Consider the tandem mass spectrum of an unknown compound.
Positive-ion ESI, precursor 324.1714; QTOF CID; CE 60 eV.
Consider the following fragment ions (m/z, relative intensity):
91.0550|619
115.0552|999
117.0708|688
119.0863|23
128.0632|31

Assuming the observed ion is [M+H]+, M is 324.1714 - 1.0073 = 323.1641 Da.
Formula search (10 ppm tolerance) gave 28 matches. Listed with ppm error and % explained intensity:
C12H21N9S +0.2 ppm, 100%
C19H21N3O2 +2.3 ppm, 100%
C14H22ClN7 +5.0 ppm, 100%
Fragments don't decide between C19H21N3O2 and C12H21N9S here. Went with C19H21N3O2 (+2.3 ppm, RDBE 11).
Reading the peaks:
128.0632 C10H8+, loss of C9H14N3O2
117.0708 C9H9+, loss of C10H13N3O2
115.0552 C9H7+, loss of C10H15N3O2
91.0550 C7H7+, loss of C12H15N3O2; benzyl/tropylium
Our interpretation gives 2-[(3,4-dihydro-1H-2-benzopyran-5-yl)methyl]-5,6-diethyl-3-oxo-2,3-dihydropyridazine-4-carbonitrile (C19H21N3O2): CCc1nn(Cc2cccc3c2CCOC3)c(=O)c(C#N)c1CC
